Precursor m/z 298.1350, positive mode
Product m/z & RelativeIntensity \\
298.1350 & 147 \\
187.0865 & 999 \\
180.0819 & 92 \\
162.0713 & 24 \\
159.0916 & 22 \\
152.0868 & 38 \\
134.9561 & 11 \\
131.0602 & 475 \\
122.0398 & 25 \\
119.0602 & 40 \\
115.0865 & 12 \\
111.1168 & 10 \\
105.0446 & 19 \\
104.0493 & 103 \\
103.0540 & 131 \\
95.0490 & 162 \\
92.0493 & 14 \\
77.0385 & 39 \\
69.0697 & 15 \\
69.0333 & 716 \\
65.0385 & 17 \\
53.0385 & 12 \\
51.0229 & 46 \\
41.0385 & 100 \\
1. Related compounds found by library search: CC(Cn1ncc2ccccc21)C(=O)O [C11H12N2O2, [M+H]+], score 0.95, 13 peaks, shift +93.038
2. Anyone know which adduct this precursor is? [M+H]+
3. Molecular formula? C17H16FN3O
4. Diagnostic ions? 77.0385 = phenyl
5. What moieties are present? amide, benzene ring, pyrazole, aryl fluoride
6. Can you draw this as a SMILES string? N(C(=O)C(C)Cn1ncc2ccccc21)c1ccc(F)cc1
7. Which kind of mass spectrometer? Orbitrap ID-X, MSn scans merged into one pseudo-MS2
8. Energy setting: NCE 15/20/40/60 merged
